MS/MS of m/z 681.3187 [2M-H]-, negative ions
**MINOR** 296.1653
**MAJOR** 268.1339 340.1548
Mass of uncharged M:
341.1627
Which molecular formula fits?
C20H23NO4
Peak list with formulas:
340.1548 C20H22NO4-, 296.1653 C19H22NO2-, 268.1339 C17H18NO2-
Please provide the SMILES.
Cc1ccc(C(C)C(=O)Nc2ccc(C)c(OC(C)C(=O)O)c2)cc1
Instrument:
Bruker timsTOF Pro 2
Energy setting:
40 eV
CCS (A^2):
257.2
